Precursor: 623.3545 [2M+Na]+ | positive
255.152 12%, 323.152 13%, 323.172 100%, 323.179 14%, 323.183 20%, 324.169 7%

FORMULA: C18H24N2O2
PRECURSOR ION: C36H48N4NaO4+
SMILES: Cc1oc(C)c(C(=O)NCC(c2ccccc2)N(C)C)c1C
INSTRUMENT: Bruker timsTOF Pro 2
COLLISION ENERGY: 20 eV
CCS: 248.1
